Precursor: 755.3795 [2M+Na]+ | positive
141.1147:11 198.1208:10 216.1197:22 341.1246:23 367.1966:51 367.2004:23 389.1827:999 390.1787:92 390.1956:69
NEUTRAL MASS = 366.1943
FORMULA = C22H26N2O3
INSTRUMENT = Bruker timsTOF Pro 2
COLLISION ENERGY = 40 eV
CCS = 267.8
